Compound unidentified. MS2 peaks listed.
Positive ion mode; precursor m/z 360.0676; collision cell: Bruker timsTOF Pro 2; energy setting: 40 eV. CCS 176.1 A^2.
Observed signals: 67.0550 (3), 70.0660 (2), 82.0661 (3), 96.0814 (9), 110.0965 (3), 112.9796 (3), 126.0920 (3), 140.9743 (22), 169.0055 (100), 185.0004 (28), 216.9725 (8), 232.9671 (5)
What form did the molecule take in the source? [M+H]+. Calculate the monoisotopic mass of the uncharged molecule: 359.0594. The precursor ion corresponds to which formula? C15H19ClNO5S+. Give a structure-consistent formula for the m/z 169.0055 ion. C8H6ClO2+. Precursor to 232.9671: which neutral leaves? C7H13NO. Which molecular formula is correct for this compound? C15H18ClNO5S. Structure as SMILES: O=S(=O)(c1cc2c(cc1Cl)OCCO2)N1CCOC(C2CC2)C1.
